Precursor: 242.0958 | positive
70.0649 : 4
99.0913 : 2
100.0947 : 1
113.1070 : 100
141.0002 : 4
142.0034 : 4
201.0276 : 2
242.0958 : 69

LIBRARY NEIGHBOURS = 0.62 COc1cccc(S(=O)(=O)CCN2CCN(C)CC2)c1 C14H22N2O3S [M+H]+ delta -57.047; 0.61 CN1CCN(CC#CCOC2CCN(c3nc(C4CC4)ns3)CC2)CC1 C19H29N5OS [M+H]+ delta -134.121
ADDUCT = [M+H]+
FORMULA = C10H15N3O2S
FRAGMENTS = 113.1070 C6H13N2+; 70.0649 C4H8N+
GROUPS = carboxylic acid, tertiary amine, piperazine, thiazole
SMILES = C1CN(C)CCN1Cc1nc(C(=O)O)cs1
INSTRUMENT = Orbitrap ID-X
COLLISION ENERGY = NCE 20
